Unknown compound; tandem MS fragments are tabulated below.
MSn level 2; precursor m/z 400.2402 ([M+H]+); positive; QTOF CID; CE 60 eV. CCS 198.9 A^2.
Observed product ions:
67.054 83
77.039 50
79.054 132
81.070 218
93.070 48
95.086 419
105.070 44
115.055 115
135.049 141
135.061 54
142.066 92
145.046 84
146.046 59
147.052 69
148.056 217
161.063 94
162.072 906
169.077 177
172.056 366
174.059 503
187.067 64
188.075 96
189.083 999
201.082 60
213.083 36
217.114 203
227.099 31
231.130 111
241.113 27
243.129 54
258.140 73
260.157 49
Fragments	189.083 C11H10FN2+; 174.059 C10H7FN2+; 95.086 C7H11+
Formula	C23H30FN3O2
Rdbe	10
Smiles	CC1(C)Cc2c(cnn2-c2ccc(F)cc2)CN(C(=O)CC2CCCCC2O)C1
